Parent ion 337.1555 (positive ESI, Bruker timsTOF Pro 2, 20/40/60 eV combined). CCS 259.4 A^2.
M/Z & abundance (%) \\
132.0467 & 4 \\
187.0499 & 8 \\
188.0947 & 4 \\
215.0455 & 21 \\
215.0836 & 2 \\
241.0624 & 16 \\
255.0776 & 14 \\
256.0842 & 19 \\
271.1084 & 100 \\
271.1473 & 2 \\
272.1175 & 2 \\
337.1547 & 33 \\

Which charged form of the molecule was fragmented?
[M+H-H2O]+
Formula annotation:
C20H22N2O4
Can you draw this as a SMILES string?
CC(C)(C)c1nc2cc(NC(=O)C3C4C=CC(C4)C3C(=O)O)ccc2o1
Name:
3-[(2-tert-butyl-1,3-benzoxazol-5-yl)carbamoyl]bicyclo[2.2.1]hept-5-ene-2-carboxylic acid
